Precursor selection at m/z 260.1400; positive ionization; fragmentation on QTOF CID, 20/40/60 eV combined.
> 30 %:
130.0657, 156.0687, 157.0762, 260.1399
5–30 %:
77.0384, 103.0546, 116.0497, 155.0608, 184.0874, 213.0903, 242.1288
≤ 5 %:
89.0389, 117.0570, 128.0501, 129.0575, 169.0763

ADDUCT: [M+H]+
NEUTRAL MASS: 259.1321
FORMULA: C14H17N3O2
FRAGMENTS: 242.1288 C14H16N3O+, 184.0874 C11H10N3+, 157.0762 C10H9N2+, 156.0687 C10H8N2+, 155.0608 C10H7N2+, 130.0657 C9H8N+, 116.0497 C8H6N+, 77.0384 C6H5+
SMILES: O=C(COCC)NCc1ccccc1-n1ccnc1
